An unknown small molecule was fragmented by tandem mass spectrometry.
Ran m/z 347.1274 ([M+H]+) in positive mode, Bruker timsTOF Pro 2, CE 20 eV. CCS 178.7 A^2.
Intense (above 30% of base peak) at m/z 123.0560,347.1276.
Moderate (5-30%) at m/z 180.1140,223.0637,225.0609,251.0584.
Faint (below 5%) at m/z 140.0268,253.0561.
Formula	C17H19ClN4O2
Smiles	Cc1cc(C(=O)N(C)C2CCN(c3ccccc3Cl)C2=O)n(C)n1
Name	N-[1-(2-chlorophenyl)-2-oxopyrrolidin-3-yl]-N,1,3-trimethyl-1H-pyrazole-5-carboxamide
